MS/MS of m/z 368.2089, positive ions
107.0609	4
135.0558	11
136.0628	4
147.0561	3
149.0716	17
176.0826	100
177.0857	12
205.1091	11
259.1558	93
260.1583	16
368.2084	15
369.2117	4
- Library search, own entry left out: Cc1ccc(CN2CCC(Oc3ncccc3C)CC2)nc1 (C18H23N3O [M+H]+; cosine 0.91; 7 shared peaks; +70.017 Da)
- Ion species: [M+H]+
- Proposed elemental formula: C20H25N5O2
- Interpreted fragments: 259.1558 C14H19N4O+; 205.1091 C10H13N4O+; 176.0826 C9H10N3O+; 149.0716 C8H9N2O+
- Write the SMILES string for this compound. Cc1cccnc1OC1CCN(Cc2nc(N)c3c(C)c(C)oc3n2)CC1
- Which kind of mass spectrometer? Bruker timsTOF Pro 2
- Collision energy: 20/40/60 eV combined
- Collision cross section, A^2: 197.3
